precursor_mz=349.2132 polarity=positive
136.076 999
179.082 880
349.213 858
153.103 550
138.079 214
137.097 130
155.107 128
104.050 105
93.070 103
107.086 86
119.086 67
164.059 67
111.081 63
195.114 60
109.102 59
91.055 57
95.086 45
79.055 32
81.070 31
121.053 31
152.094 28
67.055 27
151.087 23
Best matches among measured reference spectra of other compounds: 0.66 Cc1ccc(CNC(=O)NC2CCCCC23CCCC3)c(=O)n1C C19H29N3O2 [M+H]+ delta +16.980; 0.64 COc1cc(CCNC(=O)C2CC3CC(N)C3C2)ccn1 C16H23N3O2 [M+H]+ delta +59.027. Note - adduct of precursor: [M+H]+. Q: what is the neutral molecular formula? C19H28N2O4. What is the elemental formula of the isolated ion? C19H29N2O4+. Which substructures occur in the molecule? amide, methoxy, pyridine. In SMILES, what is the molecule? CCc1nc(OC)ccc1NC(=O)CC1CCC2(CCOCC2)CO1. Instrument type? Bruker timsTOF Pro 2. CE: 40 eV. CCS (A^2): 188.6.
